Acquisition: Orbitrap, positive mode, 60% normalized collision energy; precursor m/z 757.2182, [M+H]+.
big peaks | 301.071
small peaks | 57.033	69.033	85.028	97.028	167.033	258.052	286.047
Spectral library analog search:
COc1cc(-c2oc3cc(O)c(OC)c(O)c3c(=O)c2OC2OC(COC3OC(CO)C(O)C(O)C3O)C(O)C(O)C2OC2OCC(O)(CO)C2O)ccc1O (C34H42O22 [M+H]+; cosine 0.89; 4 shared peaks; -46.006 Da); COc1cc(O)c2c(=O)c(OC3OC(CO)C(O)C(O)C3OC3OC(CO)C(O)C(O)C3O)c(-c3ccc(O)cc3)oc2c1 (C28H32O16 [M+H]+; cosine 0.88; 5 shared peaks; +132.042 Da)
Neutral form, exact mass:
756.2113
From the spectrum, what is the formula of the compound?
C33H40O20
Sum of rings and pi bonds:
14
Biosynthetic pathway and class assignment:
Shikimates and Phenylpropanoids > Flavonoids
What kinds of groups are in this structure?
phenol, alcohol, methoxy, glycoside, benzene ring
Predicted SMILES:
COc1cc(O)c2c(=O)c(OC3OC(CO)C(O)C(O)C3OC3OCC(O)(CO)C3O)c(-c3ccc(OC4OC(CO)C(O)C(O)C4O)cc3)oc2c1
Q: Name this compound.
Complanatoside b
Known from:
Astragalus complanatus
